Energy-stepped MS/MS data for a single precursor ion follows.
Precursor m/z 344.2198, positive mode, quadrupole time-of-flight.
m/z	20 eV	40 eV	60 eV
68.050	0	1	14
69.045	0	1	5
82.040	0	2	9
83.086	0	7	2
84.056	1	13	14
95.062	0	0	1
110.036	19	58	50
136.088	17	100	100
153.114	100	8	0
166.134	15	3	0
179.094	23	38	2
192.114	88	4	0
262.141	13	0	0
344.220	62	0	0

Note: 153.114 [C7H13N4+] is the top peak at low CE, replaced by 136.088 [C7H10N3+] once the energy is high.
- Adduct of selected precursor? [M+H]+
- What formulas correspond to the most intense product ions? 262.141 C11H16N7O+; 192.114 C10H14N3O+; 179.094 C8H11N4O+; 166.134 C9H16N3+; 153.114 C7H13N4+; 136.088 C7H10N3+; 110.036 C4H4N3O+; 84.056 C3H6N3+
- Deduce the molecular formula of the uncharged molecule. C17H25N7O
- Assigned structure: Cc1nc2n(n1)CCCC2NC(=O)Nc1ccnn1C1CCCCC1
- Name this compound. 1-(1-cyclohexyl-1H-pyrazol-5-yl)-3-{2-methyl-5H,6H,7H,8H-[1,2,4]triazolo[1,5-a]pyridin-8-yl}urea
